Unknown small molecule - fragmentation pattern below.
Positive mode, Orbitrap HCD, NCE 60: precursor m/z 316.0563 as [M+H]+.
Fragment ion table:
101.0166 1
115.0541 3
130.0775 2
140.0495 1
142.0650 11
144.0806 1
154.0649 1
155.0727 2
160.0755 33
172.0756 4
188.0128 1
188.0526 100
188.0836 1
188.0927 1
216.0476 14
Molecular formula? C15H13N3OS2. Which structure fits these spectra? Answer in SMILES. Cc1cc(SCC(=O)Nc2nccs2)nc2ccccc12. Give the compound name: 2-[(4-methyl-2-quinolinyl)sulfanyl]-N-(1,3-thiazol-2-yl)acetamide.
